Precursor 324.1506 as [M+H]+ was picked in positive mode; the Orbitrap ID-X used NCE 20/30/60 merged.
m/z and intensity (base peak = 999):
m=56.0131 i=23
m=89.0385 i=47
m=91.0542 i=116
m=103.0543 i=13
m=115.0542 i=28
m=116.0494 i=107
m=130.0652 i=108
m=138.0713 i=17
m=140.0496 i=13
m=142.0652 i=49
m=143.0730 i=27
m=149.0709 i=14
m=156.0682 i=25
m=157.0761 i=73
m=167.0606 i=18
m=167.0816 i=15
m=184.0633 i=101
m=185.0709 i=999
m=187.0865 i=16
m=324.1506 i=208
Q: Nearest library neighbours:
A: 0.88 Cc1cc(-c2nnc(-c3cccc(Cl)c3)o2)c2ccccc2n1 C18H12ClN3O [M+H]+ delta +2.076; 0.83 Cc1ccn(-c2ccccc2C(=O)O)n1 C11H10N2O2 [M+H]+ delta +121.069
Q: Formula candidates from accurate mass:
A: C19H18FN3O (-0.2 ppm), C12H26N3O3PS (+0.2 ppm), C11H22FN5O3S (+1.8 ppm), C10H21N5O7 (-2.4 ppm), C8H21ClF3N7O (-4.6 ppm); 18 CHNOPSFCl formulas within 5 ppm
Q: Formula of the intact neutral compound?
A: C19H18FN3O
Q: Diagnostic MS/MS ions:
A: 91.0542 = benzyl/tropylium
Q: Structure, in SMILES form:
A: Fc1ccccc1CCNCc1cccc(Oc2ncccn2)c1
Q: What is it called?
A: 2-(2-fluorophenyl)-N-[3-(pyrimidin-2-yloxy)benzyl]ethanamine
